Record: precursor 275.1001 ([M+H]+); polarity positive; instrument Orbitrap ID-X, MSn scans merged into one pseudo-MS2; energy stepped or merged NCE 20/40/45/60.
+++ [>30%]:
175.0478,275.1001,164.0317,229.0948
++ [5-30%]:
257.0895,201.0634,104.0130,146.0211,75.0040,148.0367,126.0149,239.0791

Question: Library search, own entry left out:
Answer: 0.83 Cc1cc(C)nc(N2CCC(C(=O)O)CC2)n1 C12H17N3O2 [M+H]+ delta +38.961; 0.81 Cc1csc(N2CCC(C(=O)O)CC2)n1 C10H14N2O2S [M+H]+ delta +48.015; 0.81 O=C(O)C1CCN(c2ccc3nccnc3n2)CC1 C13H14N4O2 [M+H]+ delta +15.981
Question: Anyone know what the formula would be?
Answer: C12H13F3N2O2
Question: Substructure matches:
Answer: carboxylic acid, pyridine, piperidine, trifluoromethyl
Question: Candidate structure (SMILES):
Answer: O=C(O)C1CCN(c2ccc(C(F)(F)F)cn2)CC1
